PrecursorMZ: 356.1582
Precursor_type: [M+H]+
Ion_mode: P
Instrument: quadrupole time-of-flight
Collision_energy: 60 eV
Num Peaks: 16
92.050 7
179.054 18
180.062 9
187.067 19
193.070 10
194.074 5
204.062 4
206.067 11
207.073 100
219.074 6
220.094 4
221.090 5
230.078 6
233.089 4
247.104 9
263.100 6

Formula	C20H19F2N3O
Name	7,8-difluoro-2-methyl-4-{3-[(pyridin-4-yl)methoxy]pyrrolidin-1-yl}quinoline
Smiles	Cc1cc(N2CCC(OCc3ccncc3)C2)c2ccc(F)c(F)c2n1
